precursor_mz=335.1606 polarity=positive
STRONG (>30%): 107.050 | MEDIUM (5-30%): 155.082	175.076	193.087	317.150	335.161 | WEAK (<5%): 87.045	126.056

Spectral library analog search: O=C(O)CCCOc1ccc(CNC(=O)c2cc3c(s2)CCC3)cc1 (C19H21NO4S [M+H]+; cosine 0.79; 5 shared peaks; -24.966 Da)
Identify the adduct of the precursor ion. [M+H]+
Determine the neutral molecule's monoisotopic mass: 334.1529
Which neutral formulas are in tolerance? C10H22N8O3S (-0.7 ppm), C17H22N2O5 (+1.4 ppm), C15H27O6P (-3.6 ppm), C12H22F4N2O4 (+5.2 ppm), C17H31ClS2 (-6.7 ppm); 48 CHNOPSFCl formulas within 10 ppm
Formula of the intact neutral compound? C17H22N2O5
Major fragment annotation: 317.150 C17H21N2O4+, 193.087 C11H13O3+, 175.076 C11H11O2+, 155.082 C7H11N2O2+, 107.050 C7H7O+
Any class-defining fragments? 107.050 = hydroxybenzyl
Give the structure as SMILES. CN1CC(C(=O)NCc2ccc(OCCCC(=O)O)cc2)CC1=O
Which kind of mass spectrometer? Bruker timsTOF Pro 2
CE: 20 eV
Collision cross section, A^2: 170.5
